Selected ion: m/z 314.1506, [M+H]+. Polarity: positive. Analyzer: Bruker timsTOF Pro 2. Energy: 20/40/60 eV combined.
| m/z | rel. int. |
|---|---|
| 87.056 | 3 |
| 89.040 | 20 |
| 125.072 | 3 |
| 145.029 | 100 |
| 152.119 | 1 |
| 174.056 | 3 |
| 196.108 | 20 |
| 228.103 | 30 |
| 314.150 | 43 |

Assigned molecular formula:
C17H19N3O3
Substructure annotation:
amide; urea; benzene ring; piperidine; furan
2D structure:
O=C(c1cc2ccccc2o1)N1CCC(N2CCNC2=O)CC1
